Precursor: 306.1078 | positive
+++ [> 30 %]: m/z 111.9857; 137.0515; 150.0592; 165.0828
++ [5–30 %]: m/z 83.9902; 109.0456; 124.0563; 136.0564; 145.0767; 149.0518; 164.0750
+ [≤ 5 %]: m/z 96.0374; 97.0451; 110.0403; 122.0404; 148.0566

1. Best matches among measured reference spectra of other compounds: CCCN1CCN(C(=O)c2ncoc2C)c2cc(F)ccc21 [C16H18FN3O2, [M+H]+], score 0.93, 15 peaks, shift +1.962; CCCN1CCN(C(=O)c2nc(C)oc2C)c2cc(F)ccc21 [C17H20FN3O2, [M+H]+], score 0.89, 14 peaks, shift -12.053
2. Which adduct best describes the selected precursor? [M+H]+
3. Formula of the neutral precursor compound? C15H16FN3OS
4. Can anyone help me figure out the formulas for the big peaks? 165.0828 C9H10FN2+; 164.0750 C9H9FN2+; 150.0592 C8H7FN2+; 149.0518 C8H6FN2+; 136.0564 C8H7FN+; 124.0563 C7H7FN+; 111.9857 C4H2NOS+; 83.9902 C3H2NS+
5. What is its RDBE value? 9
6. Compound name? 6-fluoro-1-propyl-4-(1,3-thiazole-4-carbonyl)-1,2,3,4-tetrahydroquinoxaline
7. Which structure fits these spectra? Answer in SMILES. c1cc2c(cc1F)N(C(=O)c1cscn1)CCN2CCC
8. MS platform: Bruker timsTOF Pro 2
9. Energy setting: 60 eV
10. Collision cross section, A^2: 166.3
